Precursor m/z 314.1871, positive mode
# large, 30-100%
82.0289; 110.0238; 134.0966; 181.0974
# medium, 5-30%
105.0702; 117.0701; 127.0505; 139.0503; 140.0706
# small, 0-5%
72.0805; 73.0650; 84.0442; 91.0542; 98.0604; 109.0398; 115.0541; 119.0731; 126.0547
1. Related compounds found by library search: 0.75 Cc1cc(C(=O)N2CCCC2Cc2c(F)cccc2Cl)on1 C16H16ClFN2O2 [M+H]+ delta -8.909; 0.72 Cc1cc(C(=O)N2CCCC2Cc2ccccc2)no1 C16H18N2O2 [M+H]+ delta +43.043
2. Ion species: [M+H]+
3. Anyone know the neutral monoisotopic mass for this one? 313.1790
4. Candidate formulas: C15H24FN3O3 (-1.1 ppm), C18H23N3O2 (+2.5 ppm), C8H24FN9OS (-3.3 ppm); 25 CHNOPSFCl formulas within 10 ppm
5. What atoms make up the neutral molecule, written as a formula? C18H23N3O2
6. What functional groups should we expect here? amide, tertiary amine, benzene ring
7. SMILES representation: c1(C)cc(C(=O)NCC(C)(C)N2CCc3ccccc3C2)on1
8. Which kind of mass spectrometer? Bruker timsTOF Pro 2
9. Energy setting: 40 eV
10. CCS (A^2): 177.0
